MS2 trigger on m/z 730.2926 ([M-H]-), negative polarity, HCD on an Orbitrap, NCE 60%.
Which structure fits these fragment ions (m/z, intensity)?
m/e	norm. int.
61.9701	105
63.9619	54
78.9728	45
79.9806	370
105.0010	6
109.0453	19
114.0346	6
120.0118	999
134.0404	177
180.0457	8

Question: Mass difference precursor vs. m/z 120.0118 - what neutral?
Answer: C32H39FN4O7
Question: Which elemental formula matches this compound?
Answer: C35H46FN5O9S
Question: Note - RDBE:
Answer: 15
Question: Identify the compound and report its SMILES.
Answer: CC(C)(C)OC(=O)NC1CCCCCC=CC2CC2(C(=O)NS(=O)(=O)C2CC2)NC(=O)C2CC(OC(=O)N3Cc4cccc(F)c4C3)CN2C1=O
Question: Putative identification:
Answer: Danoprevir
